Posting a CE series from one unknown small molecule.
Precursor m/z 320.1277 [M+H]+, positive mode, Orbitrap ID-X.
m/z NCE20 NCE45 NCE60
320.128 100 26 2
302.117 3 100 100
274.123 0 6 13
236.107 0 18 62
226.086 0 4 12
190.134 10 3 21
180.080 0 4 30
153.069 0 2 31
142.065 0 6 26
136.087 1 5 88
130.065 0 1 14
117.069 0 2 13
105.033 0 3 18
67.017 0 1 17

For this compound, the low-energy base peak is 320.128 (C20H18NO3+) and the high-energy base peak is 302.117 (C20H16NO2+).
1. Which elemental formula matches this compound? C20H17NO3
2. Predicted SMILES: CC(=O)c1c(O)c(C)c(-c2ccccc2)n(-c2ccccc2)c1=O
3. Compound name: 3-acetyl-4-hydroxy-5-methyl-1,6-diphenyl-2(1H)-pyridinone
